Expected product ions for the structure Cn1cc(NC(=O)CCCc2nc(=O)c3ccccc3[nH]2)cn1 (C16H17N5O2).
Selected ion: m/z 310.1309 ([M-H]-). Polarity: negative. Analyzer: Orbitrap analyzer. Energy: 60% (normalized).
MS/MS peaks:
```
41.0030 52 [C2HO-]
159.0564 1000 [C9H7N2O-]
171.0564 314 [C10H7N2O-]
```
